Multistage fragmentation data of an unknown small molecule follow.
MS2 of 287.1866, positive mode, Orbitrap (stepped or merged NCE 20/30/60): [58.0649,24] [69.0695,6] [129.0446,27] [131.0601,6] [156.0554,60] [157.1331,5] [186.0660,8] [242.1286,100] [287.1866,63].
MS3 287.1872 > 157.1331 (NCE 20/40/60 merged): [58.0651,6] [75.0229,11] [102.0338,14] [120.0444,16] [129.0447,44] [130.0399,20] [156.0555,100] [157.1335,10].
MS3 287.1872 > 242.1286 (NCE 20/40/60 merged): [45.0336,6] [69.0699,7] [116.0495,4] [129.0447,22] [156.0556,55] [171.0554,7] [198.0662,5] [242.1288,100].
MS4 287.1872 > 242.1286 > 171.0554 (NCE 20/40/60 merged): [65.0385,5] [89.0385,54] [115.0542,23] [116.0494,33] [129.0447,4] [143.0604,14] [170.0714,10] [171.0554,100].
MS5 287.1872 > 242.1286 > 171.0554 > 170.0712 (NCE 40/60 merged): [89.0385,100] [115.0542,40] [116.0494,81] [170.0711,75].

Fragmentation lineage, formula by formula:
C16H23N4O+ -(C8H6N2)-> C8H17N2O+
C16H23N4O+ -(C2H7N)-> C14H16N3O+ -(C4H9N)-> C10H7N2O+
1. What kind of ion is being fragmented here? [M+H]+
2. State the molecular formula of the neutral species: C16H22N4O
3. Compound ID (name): N-[1-(dimethylamino)-3-methylbutan-2-yl]phthalazine-1-carboxamide
4. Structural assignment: CC(C)C(CN(C)C)NC(=O)c1nncc2ccccc12
